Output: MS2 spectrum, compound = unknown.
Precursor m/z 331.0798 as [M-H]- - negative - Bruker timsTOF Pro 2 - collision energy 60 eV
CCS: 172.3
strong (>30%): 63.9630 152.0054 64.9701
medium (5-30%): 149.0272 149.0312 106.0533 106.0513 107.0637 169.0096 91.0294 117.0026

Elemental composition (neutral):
C13H20N2O4S2
Structure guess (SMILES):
CS(C)(=O)=Nc1ccccc1NS(=O)(=O)CC1CCCO1
